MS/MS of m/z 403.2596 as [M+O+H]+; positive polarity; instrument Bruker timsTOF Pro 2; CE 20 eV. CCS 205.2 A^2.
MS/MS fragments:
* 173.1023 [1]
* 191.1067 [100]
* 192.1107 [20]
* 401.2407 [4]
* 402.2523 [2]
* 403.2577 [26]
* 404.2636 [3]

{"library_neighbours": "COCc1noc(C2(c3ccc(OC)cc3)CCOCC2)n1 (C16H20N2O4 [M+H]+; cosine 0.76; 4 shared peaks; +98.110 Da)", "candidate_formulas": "C15H36ClFN6O2 (+0.5 ppm), C14H36FN6O3P (+0.9 ppm), C23H34N2O3 (+1.2 ppm), C19H38F3O2P (+3.3 ppm), C13H35FN8O2S (-3.5 ppm); 32 CHNOPSFCl formulas within 10 ppm", "formula": "C23H34N2O3", "precursor_ion": "C23H35N2O4+", "smiles": "C1CCCC(=O)N1CC1CCN(Cc2cc3c(cc2OCC)CC(C)O3)CC1"}
